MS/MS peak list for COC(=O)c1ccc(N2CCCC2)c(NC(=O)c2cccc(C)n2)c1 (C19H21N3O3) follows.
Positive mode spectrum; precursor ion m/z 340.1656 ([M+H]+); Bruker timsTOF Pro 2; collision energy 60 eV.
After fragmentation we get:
dominant: [92.051 [C6H6N+]]
intermediate: [177.067 [C9H9N2O2+],122.061 [C7H8NO+],215.082 [C12H11N2O2+],106.066 [C7H8N+],202.076,94.067 [C6H8N+],77.040 [C6H5+],79.055,107.073 [C7H9N+],234.103 [C15H12N3+],229.098 [C13H13N2O2+]]
